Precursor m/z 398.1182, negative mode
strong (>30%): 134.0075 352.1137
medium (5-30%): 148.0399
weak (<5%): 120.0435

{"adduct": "[M+HCOO]-", "candidate_formulas": "C19H19N3O2S (+0.6 ppm), C14H22F2NO5P (-1.0 ppm), C18H21ClFNO3 (+1.7 ppm), C11H15F4N7O2 (-6.6 ppm); 81 CHNOPSFCl formulas within 10 ppm", "formula": "C19H19N3O2S", "fragments": "352.1137 C19H18N3O2S-, 148.0399 C8H6NO2-, 134.0075 C7H4NS-", "neutral_losses": "CH2O2 (formic acid from the adduct) to 352.1137", "smiles": "O=C(NCc1cccc(O)c1)N1CCCC1c1nc2ccccc2s1", "instrument": "Bruker timsTOF Pro 2", "collision_energy": "20/40/60 eV combined", "ccs": "197.3"}
